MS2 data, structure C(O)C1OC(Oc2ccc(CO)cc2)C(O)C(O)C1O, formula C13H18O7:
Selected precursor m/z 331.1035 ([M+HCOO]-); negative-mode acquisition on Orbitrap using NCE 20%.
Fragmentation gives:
dominant (above 30% of base peak)	44.9978
intermediate (5-30%)	123.0447
minor (below 5%)	161.0453
